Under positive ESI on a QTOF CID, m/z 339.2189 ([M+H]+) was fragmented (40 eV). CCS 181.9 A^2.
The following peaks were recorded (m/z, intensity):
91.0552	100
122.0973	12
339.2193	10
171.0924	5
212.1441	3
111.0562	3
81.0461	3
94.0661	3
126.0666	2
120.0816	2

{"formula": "C20H26N4O", "smiles": "O=C(Cn1cccn1)NCC1CN(Cc2ccccc2)CC12CCC2", "name": "N-({6-benzyl-6-azaspiro[3.4]octan-8-yl}methyl)-2-(1H-pyrazol-1-yl)acetamide"}
